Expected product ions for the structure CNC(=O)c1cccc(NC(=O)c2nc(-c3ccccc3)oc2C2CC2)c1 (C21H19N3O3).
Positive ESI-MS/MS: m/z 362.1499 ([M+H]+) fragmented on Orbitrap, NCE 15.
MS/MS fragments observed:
120.0445  0.07 C7H6NO+
133.0762  0.08 C8H9N2+
184.0760  0.04 C12H10NO+
212.0710  0.05 C13H10NO2+
225.1026  0.05
230.0816  1.00
331.1083  0.14 C20H15N2O3+
362.1500  0.12 C21H20N3O3+
